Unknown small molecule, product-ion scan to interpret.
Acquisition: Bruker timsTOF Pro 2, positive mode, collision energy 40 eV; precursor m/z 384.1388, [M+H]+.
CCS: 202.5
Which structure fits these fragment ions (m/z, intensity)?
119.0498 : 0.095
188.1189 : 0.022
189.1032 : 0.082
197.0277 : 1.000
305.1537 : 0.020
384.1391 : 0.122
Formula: C20H21N3O3S
Groups: amide, benzene ring, pyrazole
Smiles: Cc1ccccc1-c1cc(NC(=O)c2ccc(C)c(S(C)(=O)=O)c2)n(C)n1
